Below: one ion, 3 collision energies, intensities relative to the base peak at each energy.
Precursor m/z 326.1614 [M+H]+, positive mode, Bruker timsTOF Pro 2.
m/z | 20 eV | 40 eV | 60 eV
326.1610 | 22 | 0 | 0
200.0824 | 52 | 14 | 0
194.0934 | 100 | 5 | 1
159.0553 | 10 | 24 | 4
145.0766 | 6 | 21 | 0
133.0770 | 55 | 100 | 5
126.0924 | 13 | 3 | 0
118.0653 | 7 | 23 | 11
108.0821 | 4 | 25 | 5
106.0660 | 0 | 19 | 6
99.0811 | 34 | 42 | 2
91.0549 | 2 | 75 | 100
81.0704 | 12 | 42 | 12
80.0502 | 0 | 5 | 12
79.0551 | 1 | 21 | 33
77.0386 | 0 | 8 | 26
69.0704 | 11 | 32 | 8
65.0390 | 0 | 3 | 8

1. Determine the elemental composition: C17H19N5O2
2. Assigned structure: c1c(-c2nc(-c3ccc(C)cc3)no2)nnn1CC1(CC)COC1
